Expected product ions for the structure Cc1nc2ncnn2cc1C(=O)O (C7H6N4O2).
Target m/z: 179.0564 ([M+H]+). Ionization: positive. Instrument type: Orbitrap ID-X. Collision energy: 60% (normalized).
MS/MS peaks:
"52.0180","15"
"66.0335","95"
"68.0240","32"
"79.0288","12"
"86.0033","16"
"93.0445","21"
"106.0398","51"
"109.0507","23"
"111.0551","31"
"133.0507","88" [C6H5N4+]
"135.0664","21" [C6H7N4+]
"151.0614","100" [C6H7N4O+]
